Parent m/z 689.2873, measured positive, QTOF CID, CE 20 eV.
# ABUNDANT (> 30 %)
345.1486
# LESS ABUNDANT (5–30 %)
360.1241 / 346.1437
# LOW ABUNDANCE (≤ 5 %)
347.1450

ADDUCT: [2M+H]+
FORMULA: C15H24N2O5S
PRECURSOR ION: C30H49N4O10S2+
